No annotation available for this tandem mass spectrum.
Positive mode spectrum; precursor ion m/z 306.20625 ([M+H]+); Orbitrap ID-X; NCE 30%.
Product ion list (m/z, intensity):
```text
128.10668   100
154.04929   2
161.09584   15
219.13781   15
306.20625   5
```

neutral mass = 305.1991
fragments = 219.13781 C14H19O2+; 161.09584 C11H13O+; 128.10668 C7H14NO+
neutral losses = C4H9NO (morpholine) to 219.13781
formula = C18H27NO3
groups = ester; tertiary amine; benzene ring; morpholine
smiles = CC(CN1CCOCC1)OC(=O)c1ccc(C(C)(C)C)cc1
